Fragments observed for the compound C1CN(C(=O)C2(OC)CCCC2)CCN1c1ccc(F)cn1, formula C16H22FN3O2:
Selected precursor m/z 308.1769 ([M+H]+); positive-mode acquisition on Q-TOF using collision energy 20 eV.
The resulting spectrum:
mass	I
308.177	35
276.151	65
248.155	8
208.089	17
182.110	41
180.094	5
99.081	100
95.050	26
CCS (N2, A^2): 167.5
